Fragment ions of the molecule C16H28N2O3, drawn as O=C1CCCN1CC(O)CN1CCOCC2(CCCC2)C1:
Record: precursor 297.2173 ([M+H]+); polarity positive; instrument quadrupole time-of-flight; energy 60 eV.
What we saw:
strong (>30%): 70.0657 98.0604
medium (5-30%): 69.0340 86.0606 96.0812 124.0757 142.0868
weak (<5%): 68.0500 80.0501 82.0655 95.0860 100.0759
Collision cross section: 169.2
